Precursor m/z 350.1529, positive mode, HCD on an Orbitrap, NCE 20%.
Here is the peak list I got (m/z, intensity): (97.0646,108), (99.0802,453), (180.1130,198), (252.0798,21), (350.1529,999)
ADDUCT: [M+H]+
PRECURSOR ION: C17H24N3O3S+
FORMULA: C17H23N3O3S
RDBE: 8
GROUPS: sulfonamide, benzene ring, pyrazole
SMILES: Cc1ccc(C)c(S(=O)(=O)Nc2cnn(CC3CCOCC3)c2)c1
